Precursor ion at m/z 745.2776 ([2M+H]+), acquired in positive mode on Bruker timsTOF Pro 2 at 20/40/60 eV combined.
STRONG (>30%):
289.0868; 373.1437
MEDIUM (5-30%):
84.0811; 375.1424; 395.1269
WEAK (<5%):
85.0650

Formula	C16H24N2O6S
Fragments	84.0811 C5H10N+
Diagnostic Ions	84.0811 = tetrahydropyridinium (piperidine type)
Smiles	COC(=O)c1coc(S(=O)(=O)NC2CCN(C(=O)CC(C)C)CC2)c1
